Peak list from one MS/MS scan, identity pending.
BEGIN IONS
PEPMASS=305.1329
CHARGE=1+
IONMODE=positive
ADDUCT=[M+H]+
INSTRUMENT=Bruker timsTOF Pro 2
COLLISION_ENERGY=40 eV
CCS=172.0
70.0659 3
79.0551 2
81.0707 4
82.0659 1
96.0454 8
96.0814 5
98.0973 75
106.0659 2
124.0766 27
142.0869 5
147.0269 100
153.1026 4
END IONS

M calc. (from [M+H]+): 305.1329 - 1.0073 = 304.1256 Da
10 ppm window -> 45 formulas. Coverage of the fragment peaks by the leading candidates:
C16H20N2O2S +3.5 ppm, 100%
C12H20N2O7 -4.7 ppm, 100%
C13H16N6O3 -9.1 ppm, 100%
The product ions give C16H20N2O2S and C12H20N2O7 the same support; formula: C16H20N2O2S (+3.5 ppm, RDBE 8).
MS2 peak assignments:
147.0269 C9H7S+, loss of C7H14N2O2
142.0869 C7H12NO2+, loss of C9H9NS
124.0766 C7H10NO+, loss of C9H11NOS
98.0973 C6H12N+, loss of C10H9NO2S
96.0454 C5H6NO+, loss of C11H15NOS
Each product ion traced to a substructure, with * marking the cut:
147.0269 *Cc1cc2ccccc2s1
142.0869 *C(=O)N1CCCC(C)(O)C1
124.0766 *C(=O)N1CCCC(*)(C)C1
98.0973 *N1CCCC(*)(C)C1
Compound: O=C(NCc1cc2ccccc2s1)N1CCCC(C)(O)C1; Formula: C16H20N2O2S
